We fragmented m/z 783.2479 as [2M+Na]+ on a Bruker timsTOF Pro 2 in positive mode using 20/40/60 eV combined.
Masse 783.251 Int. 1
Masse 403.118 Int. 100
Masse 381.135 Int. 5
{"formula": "C20H17FN4O3", "fragments": "403.118 C20H17FN4NaO3+"}
